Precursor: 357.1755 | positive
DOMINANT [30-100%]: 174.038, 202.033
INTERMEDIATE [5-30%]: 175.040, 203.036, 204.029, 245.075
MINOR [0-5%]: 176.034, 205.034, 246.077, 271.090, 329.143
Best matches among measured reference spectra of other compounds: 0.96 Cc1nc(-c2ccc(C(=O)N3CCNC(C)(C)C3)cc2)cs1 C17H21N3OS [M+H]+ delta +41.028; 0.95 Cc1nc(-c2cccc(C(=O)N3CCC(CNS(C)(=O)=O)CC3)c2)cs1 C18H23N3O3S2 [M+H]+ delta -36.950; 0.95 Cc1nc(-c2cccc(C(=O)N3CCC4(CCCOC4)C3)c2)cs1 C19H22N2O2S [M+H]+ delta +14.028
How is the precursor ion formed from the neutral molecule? [M+H]+
Mass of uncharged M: 356.1671
Possible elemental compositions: C19H24N4OS (+3.2 ppm), C11H23ClF2N8O (+8.7 ppm), C19H27F2O2P (-9.7 ppm); 59 CHNOPSFCl formulas within 10 ppm
What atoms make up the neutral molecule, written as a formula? C19H24N4OS
Exercise: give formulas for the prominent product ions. 329.143 C17H21N4OS+, 245.075 C13H13N2OS+, 202.033 C11H8NOS+, 174.038 C10H8NS+
What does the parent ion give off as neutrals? C2H4 (ethylene) to 329.143
RDBE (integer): 10
Which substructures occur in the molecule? amide, secondary amine, tertiary amine, benzene ring, piperazine, pyrrolidine, thiazole
Suggested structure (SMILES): Cc1nc(-c2cccc(C(=O)N3CCN(C4CCNC4)CC3)c2)cs1
Which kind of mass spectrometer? Bruker timsTOF Pro 2
Which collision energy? 40 eV
Collision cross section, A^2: 179.9
